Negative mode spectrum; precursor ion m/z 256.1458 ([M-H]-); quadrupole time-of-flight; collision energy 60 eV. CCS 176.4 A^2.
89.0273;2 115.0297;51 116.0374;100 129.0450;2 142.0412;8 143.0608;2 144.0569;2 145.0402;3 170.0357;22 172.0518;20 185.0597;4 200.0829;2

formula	C15H19N3O
fragments	185.0597 C10H7N3O-; 172.0518 C9H6N3O-; 145.0402 C8H5N2O-; 142.0412 C8H4N3-; 116.0374 C7H4N2-; 115.0297 C7H3N2-
rdbe	8
smiles	CC(N(C)C(=O)c1ccc2[nH]cnc2c1)C1(C)CC1
